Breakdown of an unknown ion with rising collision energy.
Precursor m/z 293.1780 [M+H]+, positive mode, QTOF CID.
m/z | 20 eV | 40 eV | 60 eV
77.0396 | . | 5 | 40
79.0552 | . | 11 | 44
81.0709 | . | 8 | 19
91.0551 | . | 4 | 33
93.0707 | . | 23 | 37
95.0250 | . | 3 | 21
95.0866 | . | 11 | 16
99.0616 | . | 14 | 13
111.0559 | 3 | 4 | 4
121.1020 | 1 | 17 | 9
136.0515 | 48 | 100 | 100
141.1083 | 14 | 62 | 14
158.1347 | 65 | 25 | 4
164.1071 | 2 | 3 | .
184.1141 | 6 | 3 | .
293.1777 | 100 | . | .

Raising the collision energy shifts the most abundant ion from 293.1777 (C15H22FN4O+) to 136.0515 (C6H6N3O+).
- Best-fit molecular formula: C15H21FN4O
- Report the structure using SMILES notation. Cc1nccc(NC(=O)N2C3CCC2CC(CCF)C3)n1
- Compound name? 3-(2-fluoroethyl)-N-(2-methylpyrimidin-4-yl)-8-azabicyclo[3.2.1]octane-8-carboxamide
